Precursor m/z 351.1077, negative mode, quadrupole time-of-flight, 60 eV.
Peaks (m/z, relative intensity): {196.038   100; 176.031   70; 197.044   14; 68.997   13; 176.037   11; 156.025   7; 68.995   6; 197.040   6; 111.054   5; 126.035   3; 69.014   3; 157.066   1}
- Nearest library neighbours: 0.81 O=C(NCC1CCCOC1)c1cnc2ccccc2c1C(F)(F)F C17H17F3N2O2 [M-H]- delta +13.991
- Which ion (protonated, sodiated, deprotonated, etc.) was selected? [M-H]-
- Neutral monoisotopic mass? 352.1147
- Possible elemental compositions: C17H19F2N2O2P (-0.7 ppm), C16H15F3N4O2 (+0.8 ppm), C13H24F4O2S2 (-1.2 ppm), C15H19F3O6 (+4.6 ppm), C11H24ClF2N2O4P (+5.5 ppm); 95 CHNOPSFCl formulas within 10 ppm
- Which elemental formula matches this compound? C16H15F3N4O2
- Write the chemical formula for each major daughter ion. 196.038 C10H5F3N-; 176.037 C12H4N2-; 176.031 C10H4F2N-; 156.025 C10H3FN-; 68.995 CF3-
- Annotated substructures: amide, urea, benzene ring, pyridine, pyrrolidine, trifluoromethyl
- Proposed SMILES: c1(C(F)(F)F)c(C(=O)NC2CCN(C(N)=O)C2)cnc2ccccc12
